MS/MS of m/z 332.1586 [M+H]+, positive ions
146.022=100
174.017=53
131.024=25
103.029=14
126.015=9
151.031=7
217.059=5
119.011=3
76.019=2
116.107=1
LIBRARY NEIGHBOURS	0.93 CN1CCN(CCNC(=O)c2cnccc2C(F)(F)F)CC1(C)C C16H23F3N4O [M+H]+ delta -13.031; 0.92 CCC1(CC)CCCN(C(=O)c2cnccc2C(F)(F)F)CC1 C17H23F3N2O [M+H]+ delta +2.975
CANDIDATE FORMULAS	C11H26ClN3O6 (+0.9 ppm), C15H20F3N3O2 (+1.7 ppm), C12H22ClN7O2 (-3.1 ppm); 43 CHNOPSFCl formulas within 10 ppm
FORMULA	C15H20F3N3O2
PRECURSOR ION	C15H21F3N3O2+
SMILES	CC1(C)CN(CCNC(=O)c2cnccc2C(F)(F)F)CCO1
INSTRUMENT	Bruker timsTOF Pro 2
COLLISION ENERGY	60 eV
CCS	169.4
